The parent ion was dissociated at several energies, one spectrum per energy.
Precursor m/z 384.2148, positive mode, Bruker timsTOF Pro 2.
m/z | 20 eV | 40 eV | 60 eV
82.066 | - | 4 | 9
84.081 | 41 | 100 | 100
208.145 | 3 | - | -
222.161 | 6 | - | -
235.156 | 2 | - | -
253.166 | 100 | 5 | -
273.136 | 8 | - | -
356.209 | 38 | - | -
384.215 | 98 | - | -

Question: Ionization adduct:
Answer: [M+H]+
Question: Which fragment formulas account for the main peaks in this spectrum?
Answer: 84.081 C5H10N+
Question: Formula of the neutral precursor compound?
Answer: C19H25N7O2
Question: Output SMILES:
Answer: CN1CCCC1C(=O)N1CCN(C(=O)Cn2nnc(-c3ccccc3)n2)CC1
